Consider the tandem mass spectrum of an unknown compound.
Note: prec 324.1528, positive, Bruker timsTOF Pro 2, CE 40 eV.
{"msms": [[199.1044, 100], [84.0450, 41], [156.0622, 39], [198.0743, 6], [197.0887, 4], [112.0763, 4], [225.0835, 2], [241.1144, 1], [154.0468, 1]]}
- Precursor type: [M+H]+
- Suggest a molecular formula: C16H19F2N3O2
- SMILES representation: O=C1CCC(CC(=O)N2CCN(c3cccc(F)c3F)CC2)N1
